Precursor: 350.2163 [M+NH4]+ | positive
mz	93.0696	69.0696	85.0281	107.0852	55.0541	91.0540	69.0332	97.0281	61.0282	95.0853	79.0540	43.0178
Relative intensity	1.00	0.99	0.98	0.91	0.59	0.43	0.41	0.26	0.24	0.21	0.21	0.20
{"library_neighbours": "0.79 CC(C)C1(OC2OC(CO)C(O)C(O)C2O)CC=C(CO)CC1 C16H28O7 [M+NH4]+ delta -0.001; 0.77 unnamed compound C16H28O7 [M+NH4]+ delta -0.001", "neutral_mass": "332.1835", "formula": "C16H28O7", "fragments": "93.0696 C7H9+; 85.0281 C4H5O2+; 69.0696 C5H9+", "np_class": "Terpenoids; Monoterpenoids", "name": "Rosiridin", "smiles": "C(C)(=CCOC1OC(CO)C(O)C(O)C1O)C(O)CC=C(C)C", "main_genus": "Rhodiola", "instrument": "Orbitrap ID-X", "collision_energy": "NCE 60"}
